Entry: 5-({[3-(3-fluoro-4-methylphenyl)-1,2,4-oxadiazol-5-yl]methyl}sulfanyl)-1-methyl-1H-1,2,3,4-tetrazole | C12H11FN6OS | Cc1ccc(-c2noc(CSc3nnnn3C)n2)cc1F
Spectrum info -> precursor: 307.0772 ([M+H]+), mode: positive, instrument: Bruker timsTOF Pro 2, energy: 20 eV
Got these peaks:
157.018/1000;149.051/954 <C8H6FN2+>;195.039/678 <C9H8FN2S+>;101.017/225;223.034/192 <C10H8FN2OS+>;151.067/170 <C8H8FN2+>;168.028/140;307.077/88 <C12H12FN6OS+>;163.066/44 <C9H8FN2+>;181.024/26 <C8H6FN2S+>
